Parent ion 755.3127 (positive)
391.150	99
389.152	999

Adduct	[2M+Na]+
Formula	C18H26N2O4S
Instrument	Bruker timsTOF Pro 2
Collision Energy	40 eV
Ccs	273.7
